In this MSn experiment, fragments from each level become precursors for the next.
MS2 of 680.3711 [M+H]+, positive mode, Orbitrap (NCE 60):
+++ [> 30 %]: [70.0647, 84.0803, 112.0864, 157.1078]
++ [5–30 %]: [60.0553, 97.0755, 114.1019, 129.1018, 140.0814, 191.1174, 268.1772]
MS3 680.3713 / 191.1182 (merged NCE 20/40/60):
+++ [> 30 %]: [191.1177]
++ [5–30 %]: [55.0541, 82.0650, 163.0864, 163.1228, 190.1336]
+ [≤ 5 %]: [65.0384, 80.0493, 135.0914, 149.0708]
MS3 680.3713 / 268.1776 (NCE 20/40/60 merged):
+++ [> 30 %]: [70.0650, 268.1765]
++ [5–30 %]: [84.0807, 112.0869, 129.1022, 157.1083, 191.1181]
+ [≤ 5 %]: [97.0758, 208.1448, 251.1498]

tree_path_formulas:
C30H50N9O9+, minus C18H28N4O7 gives C12H22N5O2+
1. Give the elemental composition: C30H49N9O9
2. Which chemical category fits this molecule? Carboxylic acids and derivatives / Amino acids, peptides, and analogues
3. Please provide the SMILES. CC(C)C(NC(=O)C(CC(=O)O)NC(=O)C(CCCCN)NC(=O)C(N)CCCN=C(N)N)C(=O)NC(Cc1ccc(O)cc1)C(=O)O
4. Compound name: Thymopentin
